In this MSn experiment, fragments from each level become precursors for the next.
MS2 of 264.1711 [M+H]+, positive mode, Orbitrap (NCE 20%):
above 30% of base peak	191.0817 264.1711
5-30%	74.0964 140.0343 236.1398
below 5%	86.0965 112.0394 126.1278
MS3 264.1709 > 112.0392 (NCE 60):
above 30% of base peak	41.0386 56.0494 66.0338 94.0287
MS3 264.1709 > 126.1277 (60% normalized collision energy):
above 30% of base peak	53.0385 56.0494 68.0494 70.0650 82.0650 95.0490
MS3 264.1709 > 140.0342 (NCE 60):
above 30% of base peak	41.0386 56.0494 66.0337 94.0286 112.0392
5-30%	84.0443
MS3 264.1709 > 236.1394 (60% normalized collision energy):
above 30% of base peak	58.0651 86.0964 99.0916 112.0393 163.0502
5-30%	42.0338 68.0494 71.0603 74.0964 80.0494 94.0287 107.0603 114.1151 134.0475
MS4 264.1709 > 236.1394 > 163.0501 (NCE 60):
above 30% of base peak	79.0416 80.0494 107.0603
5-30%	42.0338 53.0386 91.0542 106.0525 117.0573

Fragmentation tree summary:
C14H22N3O2+ -(C6H6N2O2)-> C8H16N+
C14H22N3O2+ -(C2H4)-> C12H18N3O2+ -(C4H11N)-> C8H7N2O2+
Which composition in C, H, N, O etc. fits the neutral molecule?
C14H21N3O2
Tentative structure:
CCN(CC)C1CCN(C(=O)c2cccc(=O)[nH]2)C1
